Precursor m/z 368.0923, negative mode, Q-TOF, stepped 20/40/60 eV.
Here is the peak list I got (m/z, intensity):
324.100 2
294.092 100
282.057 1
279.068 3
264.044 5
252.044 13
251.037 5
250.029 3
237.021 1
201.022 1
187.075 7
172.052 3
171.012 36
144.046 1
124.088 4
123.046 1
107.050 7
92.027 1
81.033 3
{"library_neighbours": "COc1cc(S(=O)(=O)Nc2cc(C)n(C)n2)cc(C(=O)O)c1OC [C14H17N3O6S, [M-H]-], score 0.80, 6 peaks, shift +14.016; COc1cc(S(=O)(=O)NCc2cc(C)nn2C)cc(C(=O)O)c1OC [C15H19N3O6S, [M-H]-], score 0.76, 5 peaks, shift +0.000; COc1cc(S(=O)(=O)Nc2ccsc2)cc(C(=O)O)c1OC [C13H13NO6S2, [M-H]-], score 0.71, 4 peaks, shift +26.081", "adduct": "[M-H]-", "neutral_mass": "369.0995", "formula": "C15H19N3O6S", "smiles": "COc1cc(S(=O)(=O)Nc2ccn(C(C)C)n2)cc(C(=O)O)c1OC", "name": "2,3-dimethoxy-5-{[1-(propan-2-yl)-1H-pyrazol-3-yl]sulfamoyl}benzoic acid"}
